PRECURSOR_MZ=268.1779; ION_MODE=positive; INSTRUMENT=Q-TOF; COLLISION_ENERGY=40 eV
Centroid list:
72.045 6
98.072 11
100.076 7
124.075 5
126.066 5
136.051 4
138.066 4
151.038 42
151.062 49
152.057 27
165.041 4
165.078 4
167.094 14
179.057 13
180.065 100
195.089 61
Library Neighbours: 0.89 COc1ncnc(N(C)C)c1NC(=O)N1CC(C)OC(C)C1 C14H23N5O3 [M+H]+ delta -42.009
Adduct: [M+H]+
Neutral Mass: 267.1695
Formula: C12H21N5O2
Smiles: c1(OC)ncnc(N(C)C)c1NC(=O)N(CC)CC
